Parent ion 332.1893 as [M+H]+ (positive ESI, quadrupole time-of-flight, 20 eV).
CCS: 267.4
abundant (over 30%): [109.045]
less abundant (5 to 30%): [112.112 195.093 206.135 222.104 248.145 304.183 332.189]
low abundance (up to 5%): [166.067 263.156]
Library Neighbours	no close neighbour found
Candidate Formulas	C17H22FN5O (+3.6 ppm), C13H27F2NO6 (+4.2 ppm), C13H28ClF2N3O2 (-5.4 ppm), C16H26FNO5 (+7.6 ppm), C14H28F3NO2S (+8.3 ppm); 22 CHNOPSFCl formulas within 10 ppm
Formula	C17H22FN5O
Groups	amide; benzene ring; aryl fluoride
Smiles	c1cc(CN(C(=O)Cn2nnnc2C)C2CCCCC2)ccc1F
